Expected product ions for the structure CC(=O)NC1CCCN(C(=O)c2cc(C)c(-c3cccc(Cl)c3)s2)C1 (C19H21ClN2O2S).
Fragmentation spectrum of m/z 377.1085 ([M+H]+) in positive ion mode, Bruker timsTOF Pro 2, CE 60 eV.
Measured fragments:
• 127.055 <7>
• 128.063 <15>
• 163.032 <100>
• 171.027 <13> <C11H7S+>
• 172.034 <10> <C11H8S+>
• 207.003 <3> <C11H8ClS+>
• 234.999 <56> <C12H8ClOS+>
Collision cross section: 194.6
